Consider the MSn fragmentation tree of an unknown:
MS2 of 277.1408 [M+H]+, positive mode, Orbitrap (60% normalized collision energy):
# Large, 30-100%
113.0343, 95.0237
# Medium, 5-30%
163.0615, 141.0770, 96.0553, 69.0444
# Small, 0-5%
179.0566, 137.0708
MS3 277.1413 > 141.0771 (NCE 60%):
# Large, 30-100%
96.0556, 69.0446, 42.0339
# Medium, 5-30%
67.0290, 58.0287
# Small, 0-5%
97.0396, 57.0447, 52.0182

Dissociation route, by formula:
C12H17N6O2+ -(C7H8N2O)-> C5H9N4O+
FORMULA	C12H16N6O2
SMILES	CC(C)n1nccc1C(=O)Nc1cnn(CC(N)=O)c1
